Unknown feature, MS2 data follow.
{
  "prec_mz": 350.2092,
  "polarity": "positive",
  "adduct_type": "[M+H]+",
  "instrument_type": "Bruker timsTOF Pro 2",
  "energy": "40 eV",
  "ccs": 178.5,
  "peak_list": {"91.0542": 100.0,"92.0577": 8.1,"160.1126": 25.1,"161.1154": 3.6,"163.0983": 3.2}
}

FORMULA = C19H23N7
SMILES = c1ccc(CN2CCCC2C2CCCN2c2ccc3nnnn3n2)cc1
